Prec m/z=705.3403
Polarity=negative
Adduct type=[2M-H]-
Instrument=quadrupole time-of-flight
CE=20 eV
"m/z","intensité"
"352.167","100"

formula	C20H23N3O3
precursor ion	C40H45N6O6-
fragments	352.167 C20H22N3O3-
